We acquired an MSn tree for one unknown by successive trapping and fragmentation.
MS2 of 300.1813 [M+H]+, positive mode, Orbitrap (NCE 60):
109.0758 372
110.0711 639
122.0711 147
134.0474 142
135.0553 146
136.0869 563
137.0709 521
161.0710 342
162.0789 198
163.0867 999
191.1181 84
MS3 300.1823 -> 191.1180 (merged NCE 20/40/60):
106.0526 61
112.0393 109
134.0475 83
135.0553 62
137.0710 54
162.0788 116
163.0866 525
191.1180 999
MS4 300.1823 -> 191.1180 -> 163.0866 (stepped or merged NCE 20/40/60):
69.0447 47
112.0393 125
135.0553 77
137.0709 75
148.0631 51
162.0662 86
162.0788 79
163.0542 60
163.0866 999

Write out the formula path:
C16H22N5O+ -(C5H7N3)-> C11H15N2O+ -(C2H4)-> C9H11N2O+
Q: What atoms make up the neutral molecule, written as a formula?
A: C16H21N5O
Q: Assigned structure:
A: CCOc1cccnc1N1CCN(c2cc(C)ncn2)CC1
